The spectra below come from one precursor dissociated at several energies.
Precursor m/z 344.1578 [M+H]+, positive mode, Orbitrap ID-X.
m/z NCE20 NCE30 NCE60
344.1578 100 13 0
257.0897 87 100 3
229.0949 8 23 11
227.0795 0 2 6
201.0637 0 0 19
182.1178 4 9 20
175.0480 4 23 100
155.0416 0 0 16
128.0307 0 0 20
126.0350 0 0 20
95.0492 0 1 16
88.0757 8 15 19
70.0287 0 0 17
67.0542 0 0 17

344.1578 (C16H21F3N3O2+) dominates at low energy and 175.0480 (C7H6F3N2+) at high energy.
Question: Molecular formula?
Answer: C16H20F3N3O2
Question: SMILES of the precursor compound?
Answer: O=C(C1CCN(c2ncccc2C(F)(F)F)CC1)N1CCOCC1
